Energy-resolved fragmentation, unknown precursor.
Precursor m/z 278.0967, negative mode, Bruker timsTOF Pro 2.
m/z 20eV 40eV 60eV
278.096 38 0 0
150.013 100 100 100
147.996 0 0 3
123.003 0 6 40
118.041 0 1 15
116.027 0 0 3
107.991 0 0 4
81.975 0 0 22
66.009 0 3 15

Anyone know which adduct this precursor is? [M-H]-. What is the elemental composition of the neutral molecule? C13H17N3O2S. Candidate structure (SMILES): CCC(CC)(CNc1ncnc2ccsc12)C(=O)O.
